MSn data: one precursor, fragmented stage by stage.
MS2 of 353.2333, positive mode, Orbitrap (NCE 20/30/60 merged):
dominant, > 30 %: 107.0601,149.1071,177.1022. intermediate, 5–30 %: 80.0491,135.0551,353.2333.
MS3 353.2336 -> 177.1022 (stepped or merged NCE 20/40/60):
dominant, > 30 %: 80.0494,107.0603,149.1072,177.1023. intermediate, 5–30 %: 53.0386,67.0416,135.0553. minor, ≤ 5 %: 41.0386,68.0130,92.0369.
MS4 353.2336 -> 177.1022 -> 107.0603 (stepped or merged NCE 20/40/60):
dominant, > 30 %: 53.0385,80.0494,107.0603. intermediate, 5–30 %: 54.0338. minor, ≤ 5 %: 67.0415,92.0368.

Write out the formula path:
C21H29N4O+ -(C11H16N2)-> C10H13N2O+ -(C4H6O)-> C6H7N2+
1. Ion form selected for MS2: [M+H]+
2. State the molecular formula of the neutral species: C21H28N4O
3. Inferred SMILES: CCCn1ncc(C(=O)NCC2CCN(c3ccccc3)C2)c1C1CC1
